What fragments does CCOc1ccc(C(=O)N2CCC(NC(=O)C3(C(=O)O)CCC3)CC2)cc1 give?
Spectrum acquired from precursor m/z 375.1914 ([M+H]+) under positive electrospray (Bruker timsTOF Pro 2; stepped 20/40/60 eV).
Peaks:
149.0605: 1.00 | 121.0292: 0.65 | 375.1928: 0.15 | 93.0339: 0.11
CCS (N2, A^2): 197.7
